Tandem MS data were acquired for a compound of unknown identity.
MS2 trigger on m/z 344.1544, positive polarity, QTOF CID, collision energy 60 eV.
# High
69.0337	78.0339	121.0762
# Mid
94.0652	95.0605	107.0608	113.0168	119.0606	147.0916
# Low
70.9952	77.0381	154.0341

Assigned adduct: [M+H]+. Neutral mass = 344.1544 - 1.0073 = 343.1471 Da.
Formula: C17H21N5OS, +1.3 ppm, RDBE 10 (one of 50 candidates at 10 ppm).
Fragment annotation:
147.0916 C9H11N2+, loss of C8H11N3OS
121.0762 C7H9N2+, loss of C10H13N3OS
119.0606 C7H7N2+, loss of C10H15N3OS
113.0168 C4H5N2S+, loss of C13H17N3O
95.0605 C5H7N2+, loss of C12H15N3OS
78.0339 C5H4N+, loss of C12H18N4OS
69.0337 C4H5O+, loss of C13H17N5S
Pieces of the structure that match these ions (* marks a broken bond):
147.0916 *CCN(CC*)c1ccccn1
113.0168 *Cc1csc(N*)n1
78.0339 *c1ccccn1
69.0337 *C(=O)C1CC1
It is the C17H21N5OS compound drawn as O=C(Nc1nc(CN2CCN(c3ccccn3)CC2)cs1)C1CC1.
